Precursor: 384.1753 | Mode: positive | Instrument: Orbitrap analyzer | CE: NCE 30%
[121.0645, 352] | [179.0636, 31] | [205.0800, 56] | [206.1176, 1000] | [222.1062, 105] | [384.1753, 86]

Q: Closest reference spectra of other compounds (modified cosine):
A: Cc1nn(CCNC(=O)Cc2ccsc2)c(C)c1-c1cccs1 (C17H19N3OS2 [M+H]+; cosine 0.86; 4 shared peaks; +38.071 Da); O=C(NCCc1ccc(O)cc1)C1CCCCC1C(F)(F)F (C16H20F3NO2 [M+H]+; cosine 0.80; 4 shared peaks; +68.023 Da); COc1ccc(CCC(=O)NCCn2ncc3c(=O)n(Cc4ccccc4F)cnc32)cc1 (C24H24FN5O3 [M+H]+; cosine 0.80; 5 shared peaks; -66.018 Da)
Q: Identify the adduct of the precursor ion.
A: [M+H]+
Q: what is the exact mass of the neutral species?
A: 383.1667
Q: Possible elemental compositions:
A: C11H26FN9OS2 (-1.4 ppm), C19H19F2N7 (+2.7 ppm), C13H21F4N7O2 (-3.3 ppm), C21H25N3O2S (+3.3 ppm), C13H21N9O5 (+3.8 ppm); 37 CHNOPSFCl formulas within 5 ppm
Q: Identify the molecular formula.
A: C21H25N3O2S
Q: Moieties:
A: amide, methoxy, benzene ring, thiophene, pyrazole
Q: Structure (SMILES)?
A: n1c(C)c(-c2cccs2)c(C)n1CCNC(=O)CCc1ccc(OC)cc1
